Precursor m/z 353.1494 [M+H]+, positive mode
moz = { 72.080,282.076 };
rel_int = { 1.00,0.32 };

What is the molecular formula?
C20H20N2O4
Precursor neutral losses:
C4H9N (pyrrolidine) to 282.076
Annotated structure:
COC(=O)c1ccc(C(=O)Nc2ccccc2C(=O)N2CCCC2)cc1
Instrument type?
Orbitrap ID-X
Collision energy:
15% (normalized)
